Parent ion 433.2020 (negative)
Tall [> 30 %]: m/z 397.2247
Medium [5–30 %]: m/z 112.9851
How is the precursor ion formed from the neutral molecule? [M+Cl]-
Formulas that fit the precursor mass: C19H31FN4O4 (-0.8 ppm), C21H38Cl2F2 (+1.8 ppm), C22H30N4O3 (+2.0 ppm), C12H28F6N8 (-3.8 ppm); 31 CHNOPSFCl formulas within 5 ppm
Which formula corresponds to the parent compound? C22H30N4O3
Which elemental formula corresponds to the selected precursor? C22H30ClN4O3-
Structural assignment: CC(C)c1ccc(Cn2nccc2NC(=O)N2CCOC3(CCCOC3)C2)cc1
Which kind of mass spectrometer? Orbitrap ID-X
Energy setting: NCE 15
